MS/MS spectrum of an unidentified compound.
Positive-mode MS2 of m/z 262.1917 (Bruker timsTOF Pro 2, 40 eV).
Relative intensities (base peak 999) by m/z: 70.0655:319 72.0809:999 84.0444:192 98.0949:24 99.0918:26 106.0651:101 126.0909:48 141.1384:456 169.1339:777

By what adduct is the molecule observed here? [M+H]+. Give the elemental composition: C15H23N3O. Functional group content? lactam, tertiary amine, pyridine. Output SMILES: CC(C)N1CCC(N(C)CCc2ccccn2)C1=O. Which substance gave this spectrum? 3-{methyl[2-(pyridin-2-yl)ethyl]amino}-1-(propan-2-yl)pyrrolidin-2-one.
